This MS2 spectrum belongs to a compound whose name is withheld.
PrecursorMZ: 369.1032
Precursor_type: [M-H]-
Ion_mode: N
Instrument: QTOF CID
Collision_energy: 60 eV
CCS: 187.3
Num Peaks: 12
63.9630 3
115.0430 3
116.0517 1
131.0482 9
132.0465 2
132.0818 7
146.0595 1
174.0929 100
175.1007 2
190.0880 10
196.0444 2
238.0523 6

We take [M-H]-, so the intact neutral weighs 369.1032 + 1.0073 = 370.1105 Da.
Elemental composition C18H18N4O3S (+1.4 ppm, RDBE 12), picked from 124 formulas within 10 ppm.
Can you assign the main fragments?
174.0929 C11H12NO-, loss of C7H5N3O2S
132.0818 C9H10N-, loss of C9H7N3O3S
Answer: C18H18N4O3S, CC(=O)N1c2ccc(S(=O)(=O)Nc3cccc4cn[nH]c34)cc2CC1C
